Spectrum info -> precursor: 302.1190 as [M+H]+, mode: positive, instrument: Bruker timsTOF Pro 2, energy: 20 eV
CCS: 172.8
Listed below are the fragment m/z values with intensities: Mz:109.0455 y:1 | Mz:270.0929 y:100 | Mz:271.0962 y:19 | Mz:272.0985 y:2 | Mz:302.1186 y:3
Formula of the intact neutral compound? C17H16FNO3. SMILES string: c1cc(CC(=O)Nc2cc(C(=O)OC)ccc2C)ccc1F.
